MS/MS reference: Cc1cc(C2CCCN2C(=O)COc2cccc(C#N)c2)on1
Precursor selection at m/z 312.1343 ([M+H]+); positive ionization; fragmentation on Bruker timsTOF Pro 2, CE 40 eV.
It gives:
strong (>30%): 102.0342 [C7H4N+] 132.0449 [C8H6NO+] 136.0764 [C8H10NO+]
medium (5-30%): 70.0654 [C4H8N+] 77.0390 [C6H5+] 83.0731 [C5H9N+] 93.0574 [C6H7N+] 96.0444 [C5H6NO+] 104.0496 [C7H6N+] 108.0809 [C7H10N+] 124.0762 [C7H10NO+] 130.0406 201.1038 [C12H13N2O+]
weak (<5%): 84.0448 [C4H6NO+] 96.0811 [C6H10N+] 112.0765 [C6H10NO+]
CCS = 165.7
